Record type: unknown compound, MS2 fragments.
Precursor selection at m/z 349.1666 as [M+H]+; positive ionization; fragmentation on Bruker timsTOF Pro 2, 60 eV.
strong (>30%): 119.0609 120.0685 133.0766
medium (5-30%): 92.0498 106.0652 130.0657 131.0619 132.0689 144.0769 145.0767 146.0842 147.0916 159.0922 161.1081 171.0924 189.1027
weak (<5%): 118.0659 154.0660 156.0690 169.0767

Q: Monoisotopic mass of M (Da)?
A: 348.1586
Q: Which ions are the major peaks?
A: 171.0924 C11H11N2+; 146.0842 C9H10N2+; 145.0767 C9H9N2+; 133.0766 C8H9N2+; 132.0689 C8H8N2+; 131.0619 C8H7N2+; 120.0685 C7H8N2+; 119.0609 C7H7N2+
Q: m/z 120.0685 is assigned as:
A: C7H8N2+
Q: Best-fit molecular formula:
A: C20H20N4O2
Q: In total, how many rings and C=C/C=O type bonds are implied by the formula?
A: 13
Q: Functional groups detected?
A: lactam, aniline nitrogen, benzene ring
Q: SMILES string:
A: Cc1cccc(-c2noc(CNc3ccccc3N3CCCC3=O)n2)c1
Q: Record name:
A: 1-[2-({[3-(3-methylphenyl)-1,2,4-oxadiazol-5-yl]methyl}amino)phenyl]pyrrolidin-2-one
